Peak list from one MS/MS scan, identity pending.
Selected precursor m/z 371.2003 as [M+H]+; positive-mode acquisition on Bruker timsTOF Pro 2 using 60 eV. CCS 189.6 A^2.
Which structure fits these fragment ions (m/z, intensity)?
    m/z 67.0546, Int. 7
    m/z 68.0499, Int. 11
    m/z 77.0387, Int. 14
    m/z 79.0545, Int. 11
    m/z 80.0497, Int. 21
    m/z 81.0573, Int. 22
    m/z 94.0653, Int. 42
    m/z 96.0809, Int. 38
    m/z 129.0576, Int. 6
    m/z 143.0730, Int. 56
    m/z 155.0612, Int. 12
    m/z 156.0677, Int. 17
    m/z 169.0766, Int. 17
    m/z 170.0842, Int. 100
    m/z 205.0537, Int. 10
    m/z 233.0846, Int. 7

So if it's [M+H]+, the molecule itself is 371.2003 - 1.0073 = 370.1930 Da.
Only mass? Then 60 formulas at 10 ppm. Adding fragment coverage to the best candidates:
C18H30N2O4S +1.1 ppm, 92%
C21H27ClN4 +1.6 ppm, 100%
C19H26N6S -2.5 ppm, 96%
C19H23FN6O +3.5 ppm, 100%
Equal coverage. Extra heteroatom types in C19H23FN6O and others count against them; C21H27ClN4 stands (+1.6 ppm, RDBE 10).
Peak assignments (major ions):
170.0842 C11H10N2+, loss of C10H18ClN2
169.0766 C11H9N2+, loss of C10H19ClN2
156.0677 C10H8N2+, loss of C11H20ClN2
96.0809 C6H10N+, loss of C15H18ClN3
94.0653 C6H8N+, loss of C15H20ClN3
81.0573 C5H7N+, loss of C16H21ClN3
80.0497 C5H6N+, loss of C16H22ClN3
Annotated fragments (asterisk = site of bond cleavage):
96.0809 *CC12CNCC1C2
94.0653 *CC12CNCC1C2
81.0573 *C12CNCC1C2
80.0497 *C12CNCC1C2
All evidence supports C21H27ClN4 with the connectivity CC1(C)Cc2c(cnn2-c2ccccc2Cl)CN(CC23CNCC2C3)C1.
